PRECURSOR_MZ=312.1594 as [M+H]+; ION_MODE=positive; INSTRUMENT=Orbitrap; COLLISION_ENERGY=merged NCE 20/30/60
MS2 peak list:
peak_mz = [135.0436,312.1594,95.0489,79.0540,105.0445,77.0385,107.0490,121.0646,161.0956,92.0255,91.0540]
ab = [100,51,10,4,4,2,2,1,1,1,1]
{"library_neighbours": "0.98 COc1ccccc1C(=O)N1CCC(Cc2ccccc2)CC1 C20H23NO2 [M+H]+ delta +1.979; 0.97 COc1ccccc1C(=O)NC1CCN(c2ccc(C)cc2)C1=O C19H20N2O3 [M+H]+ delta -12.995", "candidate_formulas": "C19H21NO3 (-0.1 ppm), C17H23F2NS (+0.6 ppm), C14H24F3NOS (-3.0 ppm), C14H30ClNS2 (+4.2 ppm); 16 CHNOPSFCl formulas within 5 ppm", "formula": "C19H21NO3", "fragments": "135.0436 C8H7O2+, 95.0489 C6H7O+, 79.0540 C6H7+", "diagnostic_ions": "135.0436 = methylenedioxybenzyl or methoxybenzoyl", "smiles": "COc1ccc(C2CCN(C(=O)c3ccccc3OC)C2)cc1"}
